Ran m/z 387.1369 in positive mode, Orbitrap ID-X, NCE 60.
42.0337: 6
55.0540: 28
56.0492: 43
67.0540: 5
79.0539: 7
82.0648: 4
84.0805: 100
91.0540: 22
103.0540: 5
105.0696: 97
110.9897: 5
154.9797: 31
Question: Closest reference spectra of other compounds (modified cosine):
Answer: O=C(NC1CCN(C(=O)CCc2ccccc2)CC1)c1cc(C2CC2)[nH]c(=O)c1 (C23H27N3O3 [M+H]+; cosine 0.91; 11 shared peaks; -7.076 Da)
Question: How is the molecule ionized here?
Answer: [M+H]+
Question: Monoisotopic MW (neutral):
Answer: 386.1300
Question: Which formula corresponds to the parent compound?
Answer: C20H22N2O4S
Question: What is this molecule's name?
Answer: 5-{[1-(3-phenylpropanoyl)piperidin-4-yl]carbamoyl}thiophene-2-carboxylic acid
Question: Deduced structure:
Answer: O=C(O)c1ccc(C(=O)NC2CCN(C(=O)CCc3ccccc3)CC2)s1
